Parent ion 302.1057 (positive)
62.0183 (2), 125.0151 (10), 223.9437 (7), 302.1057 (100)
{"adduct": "[M+H]+", "neutral_mass": "301.0982", "formula": "C16H16ClN3O", "rdbe": "10", "smiles": "O=C(NCc1ccccc1Cl)c1cc2c(nn1)CCCC2", "name": "N-[(2-Chlorophenyl)methyl]-5,6,7,8-tetrahydrocinnoline-3-carboxamide", "instrument": "Orbitrap ID-X", "collision_energy": "20% (normalized)"}
